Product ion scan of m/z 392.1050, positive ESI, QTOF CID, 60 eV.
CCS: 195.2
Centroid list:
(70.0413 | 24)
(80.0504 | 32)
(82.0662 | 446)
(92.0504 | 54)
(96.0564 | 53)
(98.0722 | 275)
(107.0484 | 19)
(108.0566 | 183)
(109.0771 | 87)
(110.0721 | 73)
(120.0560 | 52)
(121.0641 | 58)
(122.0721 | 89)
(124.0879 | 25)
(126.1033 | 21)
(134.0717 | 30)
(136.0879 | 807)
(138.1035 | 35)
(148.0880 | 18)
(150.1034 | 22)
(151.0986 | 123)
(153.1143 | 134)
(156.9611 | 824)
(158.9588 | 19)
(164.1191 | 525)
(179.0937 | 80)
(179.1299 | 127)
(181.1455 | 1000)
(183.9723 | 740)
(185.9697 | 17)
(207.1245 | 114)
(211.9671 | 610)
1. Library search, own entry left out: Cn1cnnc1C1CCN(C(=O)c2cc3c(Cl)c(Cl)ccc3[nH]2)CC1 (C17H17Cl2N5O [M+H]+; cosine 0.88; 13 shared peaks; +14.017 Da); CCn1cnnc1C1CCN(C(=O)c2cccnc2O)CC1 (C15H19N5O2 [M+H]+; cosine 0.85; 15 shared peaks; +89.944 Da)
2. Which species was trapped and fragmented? [M+H]+
3. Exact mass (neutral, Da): 391.0967
4. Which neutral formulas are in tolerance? C18H19Cl2N5O (+2.7 ppm), C22H15F2N3S (+5.7 ppm), C11H15ClF5N7O (+7.8 ppm), C11H18ClN9O3S (+9.0 ppm); 158 CHNOPSFCl formulas within 10 ppm
5. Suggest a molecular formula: C18H19Cl2N5O
6. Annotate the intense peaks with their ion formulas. 211.9671 C9H4Cl2NO+, 183.9723 C8H4Cl2N+, 181.1455 C9H17N4+
7. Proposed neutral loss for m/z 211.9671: C9H16N4
8. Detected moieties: amide; benzene ring; indole; piperidine; aryl chloride
9. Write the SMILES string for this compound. CCn1cnnc1C1CCN(C(=O)c2cc3c(Cl)c(Cl)ccc3[nH]2)CC1
